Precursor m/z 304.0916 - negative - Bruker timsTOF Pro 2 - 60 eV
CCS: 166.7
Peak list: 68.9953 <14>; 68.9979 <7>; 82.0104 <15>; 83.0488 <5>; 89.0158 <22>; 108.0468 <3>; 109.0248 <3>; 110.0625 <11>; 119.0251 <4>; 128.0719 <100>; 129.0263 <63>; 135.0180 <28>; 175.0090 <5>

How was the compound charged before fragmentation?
[M-H]-
What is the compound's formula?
C12H14F3N3O3
Any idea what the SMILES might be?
O=C(Cn1ccc(C(F)(F)F)n1)NC1CCCC1C(=O)O
Name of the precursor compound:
rac-(1R,2S)-2-{2-[3-(trifluoromethyl)-1H-pyrazol-1-yl]acetamido}cyclopentane-1-carboxylic acid
